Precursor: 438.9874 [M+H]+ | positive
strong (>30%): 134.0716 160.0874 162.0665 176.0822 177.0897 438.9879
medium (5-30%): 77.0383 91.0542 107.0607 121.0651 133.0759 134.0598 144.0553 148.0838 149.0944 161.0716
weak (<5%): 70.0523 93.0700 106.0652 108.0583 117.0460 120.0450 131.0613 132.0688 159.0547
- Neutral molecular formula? C16H12BrFN4O3S
- For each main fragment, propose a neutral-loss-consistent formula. 176.0822 C9H10N3O+; 162.0665 C8H8N3O+; 160.0874 C9H10N3+; 144.0553 C8H6N3+; 134.0716 C7H8N3+; 133.0759 C8H9N2+; 77.0383 C6H5+
- Any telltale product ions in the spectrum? 77.0383 = phenyl
- Deduced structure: Cc1ccc(-c2n[nH]c(NS(=O)(=O)c3cc(Br)c(C#N)cc3F)c2C)o1
- Instrument: Bruker timsTOF Pro 2
- CE: stepped 20/40/60 eV
- CCS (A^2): 195.5
